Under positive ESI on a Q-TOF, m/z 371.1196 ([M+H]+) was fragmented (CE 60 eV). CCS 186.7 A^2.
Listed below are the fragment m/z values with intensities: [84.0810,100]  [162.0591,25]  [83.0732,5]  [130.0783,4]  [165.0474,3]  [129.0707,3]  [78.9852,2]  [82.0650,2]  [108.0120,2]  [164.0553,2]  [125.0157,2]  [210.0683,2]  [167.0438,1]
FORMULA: C17H23ClN2O3S
SMILES: CS(=O)(=O)N1CCCCC1C(=O)N1CCC(c2ccc(Cl)cc2)C1
NAME: 2-[3-(4-chlorophenyl)pyrrolidine-1-carbonyl]-1-methanesulfonylpiperidine
